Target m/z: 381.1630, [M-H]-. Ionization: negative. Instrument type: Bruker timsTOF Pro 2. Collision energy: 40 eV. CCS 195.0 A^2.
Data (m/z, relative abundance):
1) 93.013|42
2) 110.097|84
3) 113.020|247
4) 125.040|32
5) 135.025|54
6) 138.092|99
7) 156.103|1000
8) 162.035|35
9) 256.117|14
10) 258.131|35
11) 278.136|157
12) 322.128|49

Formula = C19H24F2N2O4
Smiles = CC(=O)NC(CC(=O)N1CCCCC1CCC(=O)O)c1c(F)cccc1F
